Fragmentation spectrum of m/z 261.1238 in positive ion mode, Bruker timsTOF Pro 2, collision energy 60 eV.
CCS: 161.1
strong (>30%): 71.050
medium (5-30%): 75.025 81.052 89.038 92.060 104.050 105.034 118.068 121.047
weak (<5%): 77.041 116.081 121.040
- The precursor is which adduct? [M+H]+
- Predicted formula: C14H16N2O3
- Structure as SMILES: COCc1cccc(-c2noc(C3CCCO3)n2)c1
